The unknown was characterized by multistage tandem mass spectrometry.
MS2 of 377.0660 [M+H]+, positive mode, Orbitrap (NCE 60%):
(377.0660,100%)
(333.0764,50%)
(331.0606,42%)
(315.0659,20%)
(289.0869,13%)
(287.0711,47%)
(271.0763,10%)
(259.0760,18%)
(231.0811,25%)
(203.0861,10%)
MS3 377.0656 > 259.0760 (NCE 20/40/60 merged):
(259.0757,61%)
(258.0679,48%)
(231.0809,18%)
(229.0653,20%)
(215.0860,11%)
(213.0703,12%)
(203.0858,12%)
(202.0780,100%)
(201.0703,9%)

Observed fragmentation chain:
C21H13O7+ -(C3H2O5)-> C18H11O2+
1. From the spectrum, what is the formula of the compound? C21H12O7
2. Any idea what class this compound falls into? Benzopyrans / 1-benzopyrans
3. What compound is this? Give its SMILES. O=C(O)c1ccc2c(c1)C(=O)OC21c2ccc(O)cc2Oc2cc(O)ccc21
4. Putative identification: 5-Carboxyfluorescein
